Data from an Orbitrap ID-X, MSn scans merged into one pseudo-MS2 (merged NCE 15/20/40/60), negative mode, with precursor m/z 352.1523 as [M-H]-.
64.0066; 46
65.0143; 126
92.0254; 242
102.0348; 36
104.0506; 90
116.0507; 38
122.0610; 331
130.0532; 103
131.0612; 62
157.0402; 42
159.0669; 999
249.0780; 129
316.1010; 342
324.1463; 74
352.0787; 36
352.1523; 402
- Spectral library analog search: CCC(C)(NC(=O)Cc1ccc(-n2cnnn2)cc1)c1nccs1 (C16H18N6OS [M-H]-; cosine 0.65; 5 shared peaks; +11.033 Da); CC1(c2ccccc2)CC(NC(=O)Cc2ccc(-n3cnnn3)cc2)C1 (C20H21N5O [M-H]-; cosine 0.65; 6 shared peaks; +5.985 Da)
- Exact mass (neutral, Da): 353.1600
- Candidate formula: C17H19N7O2
- Assign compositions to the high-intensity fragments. 159.0669 C8H7N4-, 122.0610 C7H8NO-, 92.0254 C4H2N3-
- Which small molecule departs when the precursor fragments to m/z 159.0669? C9H11N3O2
- Putative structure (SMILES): O=C(Cc1ccc(-n2cnnn2)cc1)Nc1cnn(CC2CCCO2)c1
